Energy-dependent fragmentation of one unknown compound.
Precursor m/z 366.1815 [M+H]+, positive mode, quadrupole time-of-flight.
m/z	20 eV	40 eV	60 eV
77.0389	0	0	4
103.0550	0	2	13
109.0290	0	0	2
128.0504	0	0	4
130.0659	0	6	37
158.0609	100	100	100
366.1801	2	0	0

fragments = 158.0609 C10H8NO+; 130.0659 C9H8N+
formula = C21H23N3O3
smiles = Cc1occc1C(=O)NC1CCN(C(=O)c2cn(C)c3ccccc23)CC1
name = 2-methyl-N-[1-(1-methyl-1H-indole-3-carbonyl)piperidin-4-yl]furan-3-carboxamide
